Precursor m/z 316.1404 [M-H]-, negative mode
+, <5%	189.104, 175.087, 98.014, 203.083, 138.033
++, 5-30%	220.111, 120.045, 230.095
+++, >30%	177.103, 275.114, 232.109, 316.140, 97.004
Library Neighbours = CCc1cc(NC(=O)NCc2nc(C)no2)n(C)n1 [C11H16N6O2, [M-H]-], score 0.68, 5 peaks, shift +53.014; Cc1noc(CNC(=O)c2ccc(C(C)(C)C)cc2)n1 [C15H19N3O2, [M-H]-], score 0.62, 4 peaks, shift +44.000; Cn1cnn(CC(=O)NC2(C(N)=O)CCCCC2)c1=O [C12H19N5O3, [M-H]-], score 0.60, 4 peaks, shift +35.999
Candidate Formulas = C9H20N9O2P (-0.3 ppm), C12H25F2NO4S (+1.4 ppm), C15H19N5O3 (-3.5 ppm), C14H27Cl2F2N (-3.7 ppm), C15H24FNO3S (+5.0 ppm); 33 CHNOPSFCl formulas within 10 ppm
Formula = C15H19N5O3
Fragments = 275.114 C13H15N4O3-, 232.109 C12H14N3O2-, 177.103 C10H13N2O-
Smiles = c1cc(O)cc(N2CCN(C(=O)NCc3nc(C)no3)CC2)c1
Instrument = Bruker timsTOF Pro 2
Collision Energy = 20 eV
Ccs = 184.3
